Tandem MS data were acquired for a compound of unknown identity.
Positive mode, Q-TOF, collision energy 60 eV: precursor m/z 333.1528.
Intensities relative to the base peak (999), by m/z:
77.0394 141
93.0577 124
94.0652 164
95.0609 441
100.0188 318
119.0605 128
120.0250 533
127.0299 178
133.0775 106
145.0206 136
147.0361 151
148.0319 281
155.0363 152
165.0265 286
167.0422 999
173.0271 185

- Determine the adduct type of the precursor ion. [M+H]+
- Write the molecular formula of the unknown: C17H18F2N4O
- SMILES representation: COCC1CN(c2c(F)cc(C#N)cc2F)CC1c1cnn(C)c1
